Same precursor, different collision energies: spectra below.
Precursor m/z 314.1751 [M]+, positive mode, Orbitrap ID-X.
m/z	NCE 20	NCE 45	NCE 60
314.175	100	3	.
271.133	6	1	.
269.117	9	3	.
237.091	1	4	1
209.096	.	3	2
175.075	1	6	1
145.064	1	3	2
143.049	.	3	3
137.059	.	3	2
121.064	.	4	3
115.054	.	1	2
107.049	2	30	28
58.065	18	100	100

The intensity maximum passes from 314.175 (C19H24NO3+) at low energy to 58.065 (C3H8N+) at high energy.
Which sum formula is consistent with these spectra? C19H24NO3+
Into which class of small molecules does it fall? Organoheterocyclic compounds > Isoquinolines and derivatives
From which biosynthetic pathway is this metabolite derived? Alkaloids > Tyrosine alkaloids
Write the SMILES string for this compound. COc1cc2c(cc1O)C(Cc1ccc(O)cc1)[N+](C)(C)CC2
Assigned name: Magnocurarine
